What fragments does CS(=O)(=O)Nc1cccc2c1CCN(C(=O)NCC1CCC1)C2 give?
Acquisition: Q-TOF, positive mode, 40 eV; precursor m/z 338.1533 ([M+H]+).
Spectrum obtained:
strong (>30%): 119.0732 [C8H9N+] 130.0654 [C9H8N+] 131.0732 [C9H9N+] 132.0806 [C9H10N+] 146.0843 [C9H10N2+] 147.0915 [C9H11N2+] 148.0997 [C9H12N2+]
medium (5-30%): 103.0549 [C8H7+] 118.0651 [C8H8N+] 133.0789 174.0792 [C10H10N2O+] 227.0852 [C10H15N2O2S+]
Collision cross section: 181.4
